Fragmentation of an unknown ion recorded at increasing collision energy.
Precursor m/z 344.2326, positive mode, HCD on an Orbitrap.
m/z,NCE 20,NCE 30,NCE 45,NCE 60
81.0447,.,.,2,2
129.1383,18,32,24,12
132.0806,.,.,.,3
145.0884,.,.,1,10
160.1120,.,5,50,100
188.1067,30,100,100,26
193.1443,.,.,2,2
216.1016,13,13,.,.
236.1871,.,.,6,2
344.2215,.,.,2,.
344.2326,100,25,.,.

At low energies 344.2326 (C20H30N3O2+) dominates the spectrum; 160.1120 (C11H14N+) does so at high energies.
Adduct: [M+H]+
Formula: C20H29N3O2
Name: 3,3,5-TRIMETHYL-1-[2-OXO-2-(4-PROPYLPIPERAZIN-1-YL)ETHYL]-2,3-DIHYDRO-1H-INDOL-2-ONE
Smiles: CCCN1CCN(C(=O)CN2C(=O)C(C)(C)c3cc(C)ccc32)CC1
